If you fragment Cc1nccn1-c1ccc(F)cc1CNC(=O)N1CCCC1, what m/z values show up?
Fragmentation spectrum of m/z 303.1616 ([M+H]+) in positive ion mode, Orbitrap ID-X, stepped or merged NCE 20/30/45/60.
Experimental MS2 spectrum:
- S, above 30% of base peak: 232.0881 [C12H11FN3O+] 303.1616 [C16H20FN4O+] 148.0556
- M, 5-30%: 98.0597 [C5H8NO+] 55.0541 [C4H7+] 175.0668 [C10H8FN2+] 121.0448 56.0131 [C2H2NO+]
- W, below 5%: 72.0806 [C4H10N+] 189.0824 [C11H10FN2+] 128.0494
